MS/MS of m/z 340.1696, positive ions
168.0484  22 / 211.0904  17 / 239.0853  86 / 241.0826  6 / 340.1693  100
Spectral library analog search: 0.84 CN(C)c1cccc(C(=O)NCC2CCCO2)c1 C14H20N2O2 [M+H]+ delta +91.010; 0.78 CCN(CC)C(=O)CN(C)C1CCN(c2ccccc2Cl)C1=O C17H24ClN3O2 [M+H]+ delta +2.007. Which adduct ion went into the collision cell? [M+H]+. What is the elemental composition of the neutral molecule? C16H25N3O3S. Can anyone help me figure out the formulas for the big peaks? 239.0853 C11H15N2O2S+, 211.0904 C10H15N2OS+, 168.0484 C8H10NOS+. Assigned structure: CN(CC(=O)N1CCC(O)CC1)C(=O)c1cnc(C(C)(C)C)s1. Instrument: Bruker timsTOF Pro 2. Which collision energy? 20 eV. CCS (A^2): 187.7.
